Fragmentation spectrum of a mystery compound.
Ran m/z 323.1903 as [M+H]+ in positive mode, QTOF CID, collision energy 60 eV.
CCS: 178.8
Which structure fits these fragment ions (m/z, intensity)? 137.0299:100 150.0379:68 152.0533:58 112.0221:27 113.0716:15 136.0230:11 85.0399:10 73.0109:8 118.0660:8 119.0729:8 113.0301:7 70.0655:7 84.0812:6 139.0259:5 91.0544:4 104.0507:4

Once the [M+H]+ adduct is accounted for, M = 323.1903 - 1.0073 = 322.1830 Da.
Accurate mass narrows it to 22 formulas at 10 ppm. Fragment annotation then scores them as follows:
C16H32ClO2P +0.6 ppm, 65%
C16H26N4OS +0.9 ppm, 99%
C13H24F2N4O3 +4.3 ppm, 88%
Under C16H26N4OS, m/z 136.0230 reads as C7H6NS+; under C13H24F2N4O3 it has no valid formula.
Looks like C16H26N4OS is the answer: fragments fit, +0.9 ppm, RDBE 6.
Peak-by-peak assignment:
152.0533 C8H10NS+, loss of C8H17N3O
150.0379 C8H8NS+, loss of C8H19N3O
137.0299 C7H7NS+, loss of C9H20N3O
113.0716 C5H9N2O+, loss of C11H18N2S
112.0221 C5H6NS+, loss of C11H21N3O
Observed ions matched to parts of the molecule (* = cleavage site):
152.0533 *C(c1ncc(C)s1)C1CC1
150.0379 *C(c1ncc(C)s1)C1CC1
137.0299 *c1cnc(C(*)C2CC2)s1
112.0221 *C(*)c1ncc(C)s1
Assigned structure CCN(CCNC(=O)NC(c1ncc(C)s1)C1CC1)C1CC1; molecular formula C16H26N4OS.
